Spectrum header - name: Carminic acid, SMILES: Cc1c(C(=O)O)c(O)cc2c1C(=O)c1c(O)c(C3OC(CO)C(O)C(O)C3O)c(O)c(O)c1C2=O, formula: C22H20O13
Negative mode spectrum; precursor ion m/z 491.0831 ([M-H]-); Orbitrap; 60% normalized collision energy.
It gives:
270.0526;24 C15H10O5-
284.0317;12 C15H8O6-
285.0396;18 C15H9O6-
298.0475;85 C16H10O6-
299.0553;100 C16H11O6-
327.0503;46 C17H11O7-
339.0503;14 C18H11O7-
357.0609;22 C18H13O8-
